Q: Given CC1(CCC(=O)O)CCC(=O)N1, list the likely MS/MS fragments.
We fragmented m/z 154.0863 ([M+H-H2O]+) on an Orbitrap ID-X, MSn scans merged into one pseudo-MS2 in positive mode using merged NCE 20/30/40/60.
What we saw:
154.086:100 111.080:32 109.065:20 84.080:14 81.070:14 79.054:13 67.054:10 55.054:16
